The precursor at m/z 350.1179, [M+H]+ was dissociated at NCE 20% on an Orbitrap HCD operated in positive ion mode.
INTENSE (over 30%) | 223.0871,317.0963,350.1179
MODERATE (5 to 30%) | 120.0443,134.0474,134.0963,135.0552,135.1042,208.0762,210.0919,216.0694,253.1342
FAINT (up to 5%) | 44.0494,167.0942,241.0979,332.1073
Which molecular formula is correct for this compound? C16H19N3O4S. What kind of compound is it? Benzenesulfonamides. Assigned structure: CN(C)Cc1ccc(S(=O)(=O)n2ccc(C=CC(=O)NO)c2)cc1. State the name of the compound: Resminostat.
